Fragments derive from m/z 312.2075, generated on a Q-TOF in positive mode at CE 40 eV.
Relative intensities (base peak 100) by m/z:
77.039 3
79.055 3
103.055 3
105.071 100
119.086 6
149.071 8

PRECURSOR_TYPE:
[M+H]+
What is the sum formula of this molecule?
C19H25N3O
Major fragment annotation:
149.071 C8H9N2O+; 119.086 C9H11+; 105.071 C8H9+; 79.055 C6H7+
Known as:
5-cyclopropyl-1-methyl-N-{[2-(2-methylpropyl)phenyl]methyl}-1H-pyrazole-3-carboxamide
In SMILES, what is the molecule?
CC(C)Cc1ccccc1CNC(=O)c1cc(C2CC2)n(C)n1
